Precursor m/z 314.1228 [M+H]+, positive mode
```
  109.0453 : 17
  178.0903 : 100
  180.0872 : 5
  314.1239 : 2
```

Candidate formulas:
C14H19NO7 (-2.0 ppm), C15H20FNO3S (+2.3 ppm), C9H21FN5O2PS (+5.6 ppm); 38 CHNOPSFCl formulas within 10 ppm
Molecular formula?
C15H20FNO3S
Candidate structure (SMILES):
CC(CS(C)(=O)=O)N(C(=O)Cc1cccc(F)c1)C1CC1
Name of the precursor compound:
N-cyclopropyl-2-(3-fluorophenyl)-N-(1-methanesulfonylpropan-2-yl)acetamide
Which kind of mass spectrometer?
Bruker timsTOF Pro 2
Which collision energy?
20 eV
CCS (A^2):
166.4
